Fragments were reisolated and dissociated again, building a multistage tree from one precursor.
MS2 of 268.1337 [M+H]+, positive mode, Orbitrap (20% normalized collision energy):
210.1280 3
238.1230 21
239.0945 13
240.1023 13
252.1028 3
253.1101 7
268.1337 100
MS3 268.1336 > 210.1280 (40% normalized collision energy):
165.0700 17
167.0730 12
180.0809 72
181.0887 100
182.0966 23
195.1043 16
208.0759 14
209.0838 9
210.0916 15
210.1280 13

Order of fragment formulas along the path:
C17H18NO2+ -(C2H2O2)-> C15H16N+
Q: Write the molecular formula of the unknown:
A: C17H17NO2
Q: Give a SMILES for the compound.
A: CCc1cccc2c1N(C)Cc1cc3c(cc1-2)OCO3
Q: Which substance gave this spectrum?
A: HLY78
